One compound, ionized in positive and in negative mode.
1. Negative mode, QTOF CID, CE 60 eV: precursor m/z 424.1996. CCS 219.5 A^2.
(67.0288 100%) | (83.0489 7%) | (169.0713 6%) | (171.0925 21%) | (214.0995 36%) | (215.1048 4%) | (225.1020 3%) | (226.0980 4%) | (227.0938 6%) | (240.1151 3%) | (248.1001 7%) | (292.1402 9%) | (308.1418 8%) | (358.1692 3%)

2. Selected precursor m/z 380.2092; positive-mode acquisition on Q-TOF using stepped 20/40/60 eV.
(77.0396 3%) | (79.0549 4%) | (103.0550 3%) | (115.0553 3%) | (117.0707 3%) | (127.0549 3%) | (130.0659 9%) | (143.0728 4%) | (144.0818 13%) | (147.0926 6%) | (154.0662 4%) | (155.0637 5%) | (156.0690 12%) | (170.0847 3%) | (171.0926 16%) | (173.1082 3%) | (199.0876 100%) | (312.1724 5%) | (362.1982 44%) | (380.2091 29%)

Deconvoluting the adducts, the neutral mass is 379.2014 from 424.1996 as [M+HCOO]-, 379.2019 from 380.2092 as [M+H]+.
{"formula": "C21H25N5O2", "fragments": "from the [M+H]+ precursor, 362.1982 C21H24N5O+, 199.0876 C12H11N2O+, 171.0926 C11H11N2+, 156.0690 C10H8N2+, 144.0818 C10H10N+", "smiles": "Cc1ccc(C(=O)NC2CC(Cn3cccn3)CC2O)cc1-c1cnn(C)c1"}
